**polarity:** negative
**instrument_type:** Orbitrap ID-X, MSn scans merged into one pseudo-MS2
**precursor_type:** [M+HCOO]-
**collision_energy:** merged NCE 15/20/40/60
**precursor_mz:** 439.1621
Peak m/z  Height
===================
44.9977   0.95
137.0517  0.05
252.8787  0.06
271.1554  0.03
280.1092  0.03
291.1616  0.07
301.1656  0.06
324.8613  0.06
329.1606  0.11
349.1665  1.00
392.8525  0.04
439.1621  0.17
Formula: C18H23FN4O5
Class: Organoheterocyclic compounds > Diazinanes > Piperazines
Smiles: CC(=O)NCC1CN(c2ccc(N3CCN(C(=O)CO)CC3)c(F)c2)C(=O)O1
Name: Eperezolid
